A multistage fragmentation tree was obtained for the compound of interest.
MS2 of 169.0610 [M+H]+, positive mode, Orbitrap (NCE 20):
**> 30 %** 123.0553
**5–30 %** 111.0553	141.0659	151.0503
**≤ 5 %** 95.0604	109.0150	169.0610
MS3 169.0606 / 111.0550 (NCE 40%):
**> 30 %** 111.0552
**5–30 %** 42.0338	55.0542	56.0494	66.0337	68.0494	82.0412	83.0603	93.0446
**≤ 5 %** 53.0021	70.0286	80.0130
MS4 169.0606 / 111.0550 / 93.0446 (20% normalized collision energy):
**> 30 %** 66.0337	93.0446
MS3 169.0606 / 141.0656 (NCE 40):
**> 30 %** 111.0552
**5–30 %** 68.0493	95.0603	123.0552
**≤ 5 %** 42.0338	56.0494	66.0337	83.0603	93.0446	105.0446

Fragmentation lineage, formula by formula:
C7H9N2O3+, minus C2H2O2 gives C5H7N2O+, minus H2O gives C5H5N2+
C7H9N2O3+, minus CO gives C6H9N2O2+
Elemental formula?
C7H8N2O3
In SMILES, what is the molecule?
Cc1ccc(=O)n(CC(=O)O)n1
